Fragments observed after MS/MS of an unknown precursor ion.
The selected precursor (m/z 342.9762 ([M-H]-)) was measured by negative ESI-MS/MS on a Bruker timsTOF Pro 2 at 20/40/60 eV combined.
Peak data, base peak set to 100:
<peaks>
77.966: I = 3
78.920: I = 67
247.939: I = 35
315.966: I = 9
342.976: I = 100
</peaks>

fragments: 247.939 C7H7BrNO2S-, 78.920 Br-
diagnostic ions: 78.920 = bromide
formula: C12H13BrN2O3S
smiles: Cc1ccc(S(=O)(=O)Nc2onc(C)c2C)c(Br)c1
